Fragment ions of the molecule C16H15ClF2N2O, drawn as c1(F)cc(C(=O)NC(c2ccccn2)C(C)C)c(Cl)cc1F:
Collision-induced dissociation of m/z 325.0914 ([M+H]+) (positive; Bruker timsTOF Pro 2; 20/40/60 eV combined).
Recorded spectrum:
{"mz_values": [92.051, 93.058, 106.066, 118.066, 119.073, 134.097, 146.982, 174.978, 325.092], "intensity_values": [10, 21, 6, 30, 14, 100, 8, 23, 73], "assignment": ["", "", "", "", "C8H9N+", "", "C6H2ClF2+", "C7H2ClF2O+", "C16H16ClF2N2O+"]}
CCS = 169.7
